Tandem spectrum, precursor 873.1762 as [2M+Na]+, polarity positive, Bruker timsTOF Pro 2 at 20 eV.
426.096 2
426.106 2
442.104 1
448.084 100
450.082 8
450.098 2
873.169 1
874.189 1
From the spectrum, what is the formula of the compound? C22H19NO6S
